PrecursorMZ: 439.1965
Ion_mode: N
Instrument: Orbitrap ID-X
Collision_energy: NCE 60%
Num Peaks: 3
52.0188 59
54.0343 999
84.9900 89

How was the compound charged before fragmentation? [M-H]-
Candidate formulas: C21H27F3N4O3 (+0.6 ppm), C19H24N10O3 (+1.1 ppm), C16H28ClF3N8O (+2.5 ppm), C19H32F3N2O4P (-3.2 ppm), C23H28N4O5 (-5.0 ppm); 74 CHNOPSFCl formulas within 5 ppm
Which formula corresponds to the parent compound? C21H27F3N4O3
For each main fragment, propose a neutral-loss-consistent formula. 54.0343 C3H4N-; 52.0188 C3H2N-
Top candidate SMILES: COc1ccc(OC)c(-c2cc(C(=O)NCC3CCN(CC(F)(F)F)CC3)n(C)n2)c1
